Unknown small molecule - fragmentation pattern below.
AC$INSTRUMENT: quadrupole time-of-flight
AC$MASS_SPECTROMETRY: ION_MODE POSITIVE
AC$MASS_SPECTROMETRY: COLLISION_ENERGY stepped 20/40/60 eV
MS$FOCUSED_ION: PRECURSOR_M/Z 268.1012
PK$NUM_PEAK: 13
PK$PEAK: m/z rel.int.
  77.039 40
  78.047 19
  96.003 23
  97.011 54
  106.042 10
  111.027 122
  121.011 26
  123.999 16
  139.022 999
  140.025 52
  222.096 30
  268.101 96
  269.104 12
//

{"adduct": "[M+H]+", "formula": "C13H17NO3S", "smiles": "CCc1ccsc1C(=O)N1CCC(C)(C(=O)O)C1", "name": "1-(3-ethylthiophene-2-carbonyl)-3-methylpyrrolidine-3-carboxylic acid"}
